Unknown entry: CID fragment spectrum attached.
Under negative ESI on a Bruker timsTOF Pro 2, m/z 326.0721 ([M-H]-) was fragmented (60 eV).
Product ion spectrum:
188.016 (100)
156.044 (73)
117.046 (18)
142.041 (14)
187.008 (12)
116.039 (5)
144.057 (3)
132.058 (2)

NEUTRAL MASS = 327.0790
PRECURSOR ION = C15H12N5O2S-
FORMULA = C15H13N5O2S
SMILES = O=C(CSc1nnc2[nH]c3ccccc3n12)NCc1ccco1
